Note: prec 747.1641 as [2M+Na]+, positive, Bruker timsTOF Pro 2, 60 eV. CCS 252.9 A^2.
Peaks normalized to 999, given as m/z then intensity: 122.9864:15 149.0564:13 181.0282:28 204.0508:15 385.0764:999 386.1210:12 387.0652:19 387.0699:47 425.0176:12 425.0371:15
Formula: C16H18N4O2S2
Groups: methoxy; thioether; benzene ring; thiazole
Smiles: COCCn1cnnc1SCc1csc(-c2cccc(OC)c2)n1
